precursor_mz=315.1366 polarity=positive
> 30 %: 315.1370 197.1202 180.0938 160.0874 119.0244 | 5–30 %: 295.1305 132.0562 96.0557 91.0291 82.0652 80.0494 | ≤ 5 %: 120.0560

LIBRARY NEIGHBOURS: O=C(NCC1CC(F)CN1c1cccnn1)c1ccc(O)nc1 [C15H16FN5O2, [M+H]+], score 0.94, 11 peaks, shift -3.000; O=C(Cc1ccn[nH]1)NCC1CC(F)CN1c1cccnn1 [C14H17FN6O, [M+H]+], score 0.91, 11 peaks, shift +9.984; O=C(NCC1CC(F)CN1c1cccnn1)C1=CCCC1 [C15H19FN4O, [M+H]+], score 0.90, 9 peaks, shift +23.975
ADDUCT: [M+H]+
FORMULA: C15H15FN6O
NEUTRAL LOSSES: FH (hydrogen fluoride) to 295.1305
SMILES: N#Cc1cc(C(=O)NCC2CC(F)CN2c2cccnn2)c[nH]1
INSTRUMENT: Bruker timsTOF Pro 2
COLLISION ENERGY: stepped 20/40/60 eV
CCS: 175.8
